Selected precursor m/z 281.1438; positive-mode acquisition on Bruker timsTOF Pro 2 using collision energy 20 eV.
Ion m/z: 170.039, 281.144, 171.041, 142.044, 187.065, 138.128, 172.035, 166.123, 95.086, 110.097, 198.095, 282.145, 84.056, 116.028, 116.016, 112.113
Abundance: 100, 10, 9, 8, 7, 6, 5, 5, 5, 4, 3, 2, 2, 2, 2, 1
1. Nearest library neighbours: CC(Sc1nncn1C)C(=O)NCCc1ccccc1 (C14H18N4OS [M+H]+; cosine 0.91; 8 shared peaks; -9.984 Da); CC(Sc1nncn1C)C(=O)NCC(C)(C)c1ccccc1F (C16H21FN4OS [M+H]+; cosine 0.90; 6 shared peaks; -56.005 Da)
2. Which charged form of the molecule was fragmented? [M+H]+
3. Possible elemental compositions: C13H20N4OS (+2.6 ppm), C11H25N2O2PS (-3.3 ppm), C9H20N4O6 (-6.3 ppm); 18 CHNOPSFCl formulas within 10 ppm
4. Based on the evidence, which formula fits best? C13H20N4OS
5. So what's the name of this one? N-({[1,1'-bi(cyclopropane)]-1-yl}methyl)-2-[(4-methyl-4H-1,2,4-triazol-3-yl)sulfanyl]propanamide
6. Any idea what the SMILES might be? CC(Sc1nncn1C)C(=O)NCC1(C2CC2)CC1
